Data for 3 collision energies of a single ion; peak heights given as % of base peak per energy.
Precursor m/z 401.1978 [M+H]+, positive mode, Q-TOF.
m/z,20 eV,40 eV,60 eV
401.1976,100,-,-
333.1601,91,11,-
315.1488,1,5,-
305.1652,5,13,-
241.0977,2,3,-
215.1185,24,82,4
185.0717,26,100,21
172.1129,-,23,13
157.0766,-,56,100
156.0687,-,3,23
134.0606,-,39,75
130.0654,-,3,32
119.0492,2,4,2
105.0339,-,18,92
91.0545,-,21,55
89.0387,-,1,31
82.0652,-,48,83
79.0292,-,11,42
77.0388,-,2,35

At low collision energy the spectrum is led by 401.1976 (C24H25N4O2+); at high energy, 157.0766 (C10H9N2+) takes over.
- What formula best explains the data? C24H24N4O2
- Output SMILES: Cc1cccc2nc(C3CCN(C(=O)c4ccc(Cn5cccn5)cc4)CC3)oc12
